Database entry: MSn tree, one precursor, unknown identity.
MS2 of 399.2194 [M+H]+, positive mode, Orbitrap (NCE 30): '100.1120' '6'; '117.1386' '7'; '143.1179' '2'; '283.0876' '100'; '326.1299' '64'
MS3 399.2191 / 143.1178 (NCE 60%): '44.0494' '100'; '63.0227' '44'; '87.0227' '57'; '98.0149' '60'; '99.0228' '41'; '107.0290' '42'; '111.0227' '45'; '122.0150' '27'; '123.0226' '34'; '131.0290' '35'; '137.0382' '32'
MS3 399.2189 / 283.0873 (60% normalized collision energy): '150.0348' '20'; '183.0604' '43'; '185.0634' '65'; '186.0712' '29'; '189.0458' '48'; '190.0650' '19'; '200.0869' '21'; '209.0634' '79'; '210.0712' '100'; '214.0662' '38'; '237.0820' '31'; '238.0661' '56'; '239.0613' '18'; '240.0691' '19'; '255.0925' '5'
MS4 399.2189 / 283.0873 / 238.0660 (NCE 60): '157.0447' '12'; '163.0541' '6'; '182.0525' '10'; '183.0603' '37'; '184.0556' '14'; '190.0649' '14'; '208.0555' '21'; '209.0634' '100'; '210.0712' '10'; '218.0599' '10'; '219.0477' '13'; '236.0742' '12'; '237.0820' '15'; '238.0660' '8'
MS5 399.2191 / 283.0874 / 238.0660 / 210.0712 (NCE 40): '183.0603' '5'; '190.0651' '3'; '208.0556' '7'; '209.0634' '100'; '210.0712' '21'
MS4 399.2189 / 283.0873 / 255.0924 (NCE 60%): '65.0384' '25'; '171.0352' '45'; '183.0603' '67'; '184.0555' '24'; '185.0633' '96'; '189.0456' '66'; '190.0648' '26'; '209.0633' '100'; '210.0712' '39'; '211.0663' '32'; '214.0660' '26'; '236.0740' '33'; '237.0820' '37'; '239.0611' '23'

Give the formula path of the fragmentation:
C22H28FN4O2+, minus C15H13FN2O gives C7H15N2O+
C22H28FN4O2+, minus C6H16N2 gives C16H12FN2O2+, minus CH3NO gives C15H9FNO+, minus CO gives C14H9FN+
C22H28FN4O2+, minus C6H16N2 gives C16H12FN2O2+, minus CO gives C15H12FN2O+
{"formula": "C22H27FN4O2", "name": "Sunitinib", "smiles": "CCN(CC)CCNC(=O)c1c(C)[nH]c(C=C2C(=O)Nc3ccc(F)cc32)c1C"}
